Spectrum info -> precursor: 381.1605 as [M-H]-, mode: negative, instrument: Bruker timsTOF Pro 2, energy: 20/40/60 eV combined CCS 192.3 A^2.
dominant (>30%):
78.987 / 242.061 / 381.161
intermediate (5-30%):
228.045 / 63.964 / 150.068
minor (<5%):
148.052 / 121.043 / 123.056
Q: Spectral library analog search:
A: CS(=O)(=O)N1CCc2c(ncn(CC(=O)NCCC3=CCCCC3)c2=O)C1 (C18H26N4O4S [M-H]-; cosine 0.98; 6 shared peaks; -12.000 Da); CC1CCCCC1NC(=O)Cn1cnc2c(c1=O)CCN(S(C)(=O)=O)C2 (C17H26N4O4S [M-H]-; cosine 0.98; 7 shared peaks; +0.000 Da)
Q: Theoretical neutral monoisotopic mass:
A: 382.1675
Q: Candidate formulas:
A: C17H26N4O4S (+0.8 ppm), C18H27FN4S2 (+4.3 ppm), C18H27N2O5P (+5.3 ppm); 89 CHNOPSFCl formulas within 10 ppm
Q: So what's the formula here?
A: C17H26N4O4S
Q: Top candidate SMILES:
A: CC1CCC(NC(=O)Cn2cnc3c(c2=O)CCN(S(C)(=O)=O)C3)CC1
